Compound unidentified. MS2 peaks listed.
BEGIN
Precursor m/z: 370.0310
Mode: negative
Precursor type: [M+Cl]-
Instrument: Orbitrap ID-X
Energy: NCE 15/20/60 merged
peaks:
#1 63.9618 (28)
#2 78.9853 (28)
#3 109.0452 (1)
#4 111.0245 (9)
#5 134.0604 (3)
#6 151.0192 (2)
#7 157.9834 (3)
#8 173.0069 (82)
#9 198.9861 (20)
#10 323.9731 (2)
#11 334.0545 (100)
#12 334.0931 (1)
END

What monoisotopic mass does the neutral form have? 335.0628. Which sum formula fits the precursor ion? C16H14ClFNO4S-. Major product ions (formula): 334.0545 C16H13FNO4S-; 134.0604 C8H8NO-; 78.9853 CH3O2S-; 63.9618 O2S-. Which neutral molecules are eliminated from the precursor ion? ClH (hydrogen chloride) to 334.0545. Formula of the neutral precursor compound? C16H14FNO4S. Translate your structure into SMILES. C(C(=O)Nc1cccc(C(C)=O)c1)S(=O)(=O)c1ccc(F)cc1.
